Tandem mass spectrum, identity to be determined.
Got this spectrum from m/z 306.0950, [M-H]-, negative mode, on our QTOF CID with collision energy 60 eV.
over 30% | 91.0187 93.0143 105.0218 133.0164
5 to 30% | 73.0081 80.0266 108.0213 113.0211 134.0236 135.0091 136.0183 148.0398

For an [M-H]- ion, the uncharged species has mass 306.0950 + 1.0073 = 307.1023 Da.
How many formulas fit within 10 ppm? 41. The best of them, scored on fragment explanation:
C16H15F2NO3 +0.9 ppm, 100%
C9H15F2N7OS -1.3 ppm, 100%
C9H12F3N7O2 +5.9 ppm, 100%
C11H18FN3O4S +6.7 ppm, 100%
C16H15F2NO3 and C9H12F3N7O2 tie on the fragments. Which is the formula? C16H15F2NO3 (+0.9 ppm, RDBE 9).
Which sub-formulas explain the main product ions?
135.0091 C7H3O3-, loss of C9H11F2N
133.0164 C7H3NO2-, loss of C9H11F2O
108.0213 C6H4O2-, loss of C10H10F2NO
105.0218 C6H3NO-, loss of C10H11F2O2
93.0143 C6H2F-, loss of C10H12FNO3
91.0187 C6H3O-, loss of C10H11F2NO2
73.0081 C6H-, loss of C10H13F2NO3
Proposed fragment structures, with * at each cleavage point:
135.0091 *Oc1ccc(C(*)=O)c(O)c1
133.0164 *NC(=O)c1ccc(*)cc1O
108.0213 *Oc1ccc(*)c(O)c1
91.0187 *c1ccc(*)c(O)c1
Result: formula C16H15F2NO3, SMILES c1(C(=O)NC(C)c2ccc(F)cc2F)ccc(OC)cc1O
